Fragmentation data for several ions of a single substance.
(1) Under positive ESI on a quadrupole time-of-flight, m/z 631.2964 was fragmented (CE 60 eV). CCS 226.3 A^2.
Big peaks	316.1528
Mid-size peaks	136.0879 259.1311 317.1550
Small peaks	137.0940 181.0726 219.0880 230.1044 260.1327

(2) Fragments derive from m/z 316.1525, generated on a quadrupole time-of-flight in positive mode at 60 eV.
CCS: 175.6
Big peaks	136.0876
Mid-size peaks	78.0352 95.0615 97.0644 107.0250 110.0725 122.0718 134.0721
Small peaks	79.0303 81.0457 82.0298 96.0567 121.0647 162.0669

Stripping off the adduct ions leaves 315.1446 from 631.2964 as [2M+H]+; 315.1452 from 316.1525 as [M+H]+.
FORMULA	C14H17N7O2
FRAGMENTS	from the [2M+H]+ precursor, 316.1528 C14H18N7O2+, 259.1311 C12H15N6O+, 136.0879 C7H10N3+
SMILES	Cc1nnc2n1CC(Nc1c(C#N)c(=O)n(C)c(=O)n1C)CC2
